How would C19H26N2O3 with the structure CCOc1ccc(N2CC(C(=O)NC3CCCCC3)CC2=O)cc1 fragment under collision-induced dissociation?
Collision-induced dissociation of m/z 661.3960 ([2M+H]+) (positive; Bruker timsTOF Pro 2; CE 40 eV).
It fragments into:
- major, above 30% of base peak: 331.202 [C19H27N2O3+]
- moderate, 5-30%: 150.092 [C9H12NO+]; 182.118 [C10H16NO2+]
- minor, below 5%: 249.124 [C13H17N2O3+]
CCS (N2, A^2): 266.8
